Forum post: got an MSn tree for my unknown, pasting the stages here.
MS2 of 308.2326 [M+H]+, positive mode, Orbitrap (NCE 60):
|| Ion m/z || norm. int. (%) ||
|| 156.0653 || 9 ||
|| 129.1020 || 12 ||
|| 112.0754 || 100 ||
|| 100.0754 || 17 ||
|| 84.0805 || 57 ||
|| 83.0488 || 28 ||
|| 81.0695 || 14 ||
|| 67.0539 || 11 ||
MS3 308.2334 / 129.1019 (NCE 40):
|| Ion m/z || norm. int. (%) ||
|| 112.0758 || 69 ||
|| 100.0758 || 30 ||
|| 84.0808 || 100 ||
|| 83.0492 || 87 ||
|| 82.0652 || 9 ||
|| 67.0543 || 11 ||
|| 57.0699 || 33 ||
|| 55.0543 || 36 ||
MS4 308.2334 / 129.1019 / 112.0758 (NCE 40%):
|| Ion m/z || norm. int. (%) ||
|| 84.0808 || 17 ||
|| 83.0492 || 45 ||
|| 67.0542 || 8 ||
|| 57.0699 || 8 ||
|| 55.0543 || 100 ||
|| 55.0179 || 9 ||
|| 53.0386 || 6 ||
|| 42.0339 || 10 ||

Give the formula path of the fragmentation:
C17H30N3O2+, minus C11H17NO gives C6H13N2O+, minus H3N gives C6H10NO+
{"formula": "C17H29N3O2", "smiles": "CC1CN(C(=O)NC2CCC3CCCCC3C2)CC1C(N)=O"}
